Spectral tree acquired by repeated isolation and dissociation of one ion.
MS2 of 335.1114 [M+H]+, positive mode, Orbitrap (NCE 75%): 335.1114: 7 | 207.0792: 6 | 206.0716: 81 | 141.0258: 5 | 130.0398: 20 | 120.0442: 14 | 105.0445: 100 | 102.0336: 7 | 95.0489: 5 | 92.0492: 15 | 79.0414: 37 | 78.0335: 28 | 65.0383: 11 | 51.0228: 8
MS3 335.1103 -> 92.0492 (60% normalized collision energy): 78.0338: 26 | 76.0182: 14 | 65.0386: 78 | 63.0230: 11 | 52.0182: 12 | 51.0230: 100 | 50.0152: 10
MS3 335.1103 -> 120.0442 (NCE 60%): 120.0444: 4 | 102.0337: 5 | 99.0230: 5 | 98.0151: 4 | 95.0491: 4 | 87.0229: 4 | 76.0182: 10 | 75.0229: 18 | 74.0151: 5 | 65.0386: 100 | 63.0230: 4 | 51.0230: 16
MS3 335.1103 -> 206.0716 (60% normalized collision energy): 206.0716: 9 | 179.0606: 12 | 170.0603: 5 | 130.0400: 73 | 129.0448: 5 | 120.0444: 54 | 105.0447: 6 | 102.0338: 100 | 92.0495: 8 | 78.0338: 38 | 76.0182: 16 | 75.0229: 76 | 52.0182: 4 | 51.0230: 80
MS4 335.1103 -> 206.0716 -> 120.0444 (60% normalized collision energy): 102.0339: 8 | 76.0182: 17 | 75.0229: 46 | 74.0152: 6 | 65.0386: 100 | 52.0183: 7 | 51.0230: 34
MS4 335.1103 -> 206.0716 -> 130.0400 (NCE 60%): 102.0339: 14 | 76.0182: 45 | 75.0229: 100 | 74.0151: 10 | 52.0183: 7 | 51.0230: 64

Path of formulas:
C19H13F2N4+ -(C13H7F2N3)-> C6H6N+
C19H13F2N4+ -(C6H5F2N)-> C13H8N3+
Q: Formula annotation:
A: C19H12F2N4
Q: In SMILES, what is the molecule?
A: Fc1ccc(Nc2nc(-c3ccncc3)nc3ccccc23)cc1F
